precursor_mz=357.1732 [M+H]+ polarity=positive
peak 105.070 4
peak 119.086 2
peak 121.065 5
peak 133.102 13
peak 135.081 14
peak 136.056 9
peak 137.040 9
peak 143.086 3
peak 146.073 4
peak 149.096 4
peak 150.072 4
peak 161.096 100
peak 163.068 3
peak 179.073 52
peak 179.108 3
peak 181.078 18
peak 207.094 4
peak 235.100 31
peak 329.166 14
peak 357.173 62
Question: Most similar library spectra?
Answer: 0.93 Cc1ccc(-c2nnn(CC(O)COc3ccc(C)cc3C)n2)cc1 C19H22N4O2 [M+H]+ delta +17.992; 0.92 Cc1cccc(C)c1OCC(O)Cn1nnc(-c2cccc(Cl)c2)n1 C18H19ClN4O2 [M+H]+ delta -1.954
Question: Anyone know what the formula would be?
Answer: C19H21FN4O2
Question: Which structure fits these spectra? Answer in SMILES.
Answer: c1(-c2ccc(F)c(C)c2)nnn(CC(O)COc2c(C)cccc2C)n1
Question: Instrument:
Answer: Bruker timsTOF Pro 2
Question: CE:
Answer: 20 eV
Question: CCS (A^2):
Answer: 191.5
